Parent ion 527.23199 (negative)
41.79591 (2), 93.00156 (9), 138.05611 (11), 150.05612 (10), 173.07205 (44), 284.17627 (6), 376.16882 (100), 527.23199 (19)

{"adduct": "[M-H]-", "neutral_mass": "528.2406", "formula": "C27H36N4O5S", "class": "Indoles and derivatives / Indolecarboxylic acids and derivatives", "smiles": "CCS(=O)(=O)N1CCC(C(C)n2c(C)c(C(=O)NCc3c(OC)cc(C)[nH]c3=O)c3ccccc32)CC1", "instrument": "Orbitrap ID-X", "collision_energy": "NCE 30"}
